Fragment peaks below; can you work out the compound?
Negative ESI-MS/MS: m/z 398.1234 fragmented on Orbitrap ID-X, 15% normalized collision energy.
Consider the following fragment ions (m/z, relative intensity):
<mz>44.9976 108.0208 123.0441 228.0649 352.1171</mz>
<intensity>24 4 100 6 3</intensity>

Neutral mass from [M+HCOO]-: 398.1234 - 44.9982 = 353.1252 Da.
Considering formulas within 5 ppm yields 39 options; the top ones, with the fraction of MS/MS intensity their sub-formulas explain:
C10H17F2N7O5 -2.1 ppm, 100%
C18H21F2NO2S -2.6 ppm, 100%
C20H19NO5 -3.2 ppm, 100%
C11H21FN5O5P -3.5 ppm, 100%
C11H21F2N7S2 -4.5 ppm, 100%
Equal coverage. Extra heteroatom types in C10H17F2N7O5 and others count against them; C20H19NO5 stands (-3.2 ppm, RDBE 12).
Assign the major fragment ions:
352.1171 C20H18NO5-, loss of formic acid from the adduct (CH2O2)
228.0649 C13H10NO3-, loss of C8H10O4
123.0441 C7H7O2-, loss of C14H13NO5
108.0208 C6H4O2-, loss of C15H16NO5
44.9976 CHO2-, loss of C20H19NO5
Q: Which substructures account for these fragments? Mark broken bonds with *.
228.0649 *CC#CCNC(=O)c1ccc(C(=O)OC)cc1
123.0441 *Oc1ccccc1OC
108.0208 *Oc1ccccc1O*
Solution: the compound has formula C20H19NO5 and SMILES COC(=O)c1ccc(C(=O)NCC#CCOc2ccccc2OC)cc1.
